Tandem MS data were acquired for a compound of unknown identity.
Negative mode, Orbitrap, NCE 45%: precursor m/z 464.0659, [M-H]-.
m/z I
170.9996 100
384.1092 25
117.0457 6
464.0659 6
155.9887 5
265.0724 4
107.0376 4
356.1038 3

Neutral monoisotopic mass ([M-H]-): 464.0659 + 1.0073 = 465.0732 Da
Got 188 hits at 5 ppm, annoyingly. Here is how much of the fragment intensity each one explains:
C15H16N9O5PS -0.2 ppm, 100%
C16H15F4N5O5S +0.4 ppm, 100%
C16H16ClN9O4S -0.6 ppm, 100%
C21H15N5O6S -2.4 ppm, 100%
Tie-break: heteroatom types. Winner C21H15N5O6S (-2.4 ppm, RDBE 17); runner-up C15H16N9O5PS needs more element kinds.
Going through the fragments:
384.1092 C21H14N5O3-, loss of sulfur trioxide (O3S)
155.9887 C6H4O3S-, loss of C15H10N5O3
107.0376 C6H5NO-, loss of C15H9N4O5S
These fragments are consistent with PHPS1, C21H15N5O6S (O=c1c(N=Nc2ccc(S(=O)(=O)O)cc2)c(-c2ccc([N+](=O)[O-])cc2)[nH]n1-c1ccccc1).
